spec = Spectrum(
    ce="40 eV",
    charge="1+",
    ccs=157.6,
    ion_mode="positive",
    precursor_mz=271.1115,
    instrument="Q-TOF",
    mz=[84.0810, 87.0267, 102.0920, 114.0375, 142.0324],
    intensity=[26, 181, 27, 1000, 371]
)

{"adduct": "[M+H]+", "neutral_mass": "270.1038", "diagnostic_ions": "84.0810 = tetrahydropyridinium (piperidine type)", "formula": "C12H18N2O3S", "smiles": "Cc1sc(=O)n(CC(=O)N2CCCC(O)C2)c1C", "name": "3-[2-(3-hydroxypiperidin-1-yl)-2-oxoethyl]-4,5-dimethyl-2,3-dihydro-1,3-thiazol-2-one"}
